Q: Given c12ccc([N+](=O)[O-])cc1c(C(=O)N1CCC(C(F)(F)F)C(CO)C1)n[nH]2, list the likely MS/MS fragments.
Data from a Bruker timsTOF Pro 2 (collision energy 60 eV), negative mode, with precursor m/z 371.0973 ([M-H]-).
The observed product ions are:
S, > 30 %: 162.031; 132.033. M, 5–30 %: 319.065; 301.077; 161.017; 160.018; 144.020; 116.037.
